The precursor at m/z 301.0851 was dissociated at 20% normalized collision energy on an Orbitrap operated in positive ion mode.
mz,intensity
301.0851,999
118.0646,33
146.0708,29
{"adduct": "[M+H]+", "fragments": "118.0646 C8H8N+", "formula": "C15H13ClN4O", "groups": "amide, benzene ring, aryl chloride", "smiles": "Cn1nnc2cc(CNC(=O)c3cccc(Cl)c3)ccc21", "name": "3-CHLORO-N-[(1-METHYL-1H-1,2,3-BENZOTRIAZOL-5-YL)METHYL]BENZAMIDE"}
